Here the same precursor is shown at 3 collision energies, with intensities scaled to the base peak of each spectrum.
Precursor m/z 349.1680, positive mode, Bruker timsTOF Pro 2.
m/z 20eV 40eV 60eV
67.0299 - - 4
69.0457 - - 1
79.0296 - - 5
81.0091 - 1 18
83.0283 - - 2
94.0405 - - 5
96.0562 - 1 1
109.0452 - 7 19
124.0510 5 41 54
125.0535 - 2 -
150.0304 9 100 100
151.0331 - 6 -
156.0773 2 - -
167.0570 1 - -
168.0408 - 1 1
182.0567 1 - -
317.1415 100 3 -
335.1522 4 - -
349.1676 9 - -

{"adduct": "[M+H]+", "fragments": "317.1415 C16H18FN4O2+; 124.0510 C5H6N3O+; 109.0452 C7H6F+", "formula": "C17H21FN4O3", "smiles": "c1cccc(C(C)(C)CNC(=O)Nc2cc(C(=O)OC)nn2C)c1F"}
